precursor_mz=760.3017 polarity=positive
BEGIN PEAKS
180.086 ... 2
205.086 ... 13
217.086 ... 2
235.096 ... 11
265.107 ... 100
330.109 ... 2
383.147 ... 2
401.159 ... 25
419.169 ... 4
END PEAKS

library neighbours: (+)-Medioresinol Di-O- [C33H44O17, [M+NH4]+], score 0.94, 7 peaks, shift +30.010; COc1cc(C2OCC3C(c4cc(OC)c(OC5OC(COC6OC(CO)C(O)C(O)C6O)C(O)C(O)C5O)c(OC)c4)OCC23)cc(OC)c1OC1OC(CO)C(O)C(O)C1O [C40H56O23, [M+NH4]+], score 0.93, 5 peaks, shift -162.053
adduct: [M+NH4]+
neutral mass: 742.2684
formula: C34H46O18
precursor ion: C34H50NO18+
fragments: 401.159 C22H25O7+, 265.107 C14H17O5+, 205.086 C12H13O3+
class: Lignans, neolignans and related compounds / Lignan glycosides
np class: Shikimates and Phenylpropanoids; Lignans; Furofuranoid lignans
smiles: C(O)C1OC(Oc2c(OC)cc(C3OCC4C(c5cc(OC)c(OC6OC(CO)C(O)C(O)C6O)c(OC)c5)OCC34)cc2OC)C(O)C(O)C1O
name: Liriodendrin
instrument: Orbitrap ID-X
collision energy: NCE 15%
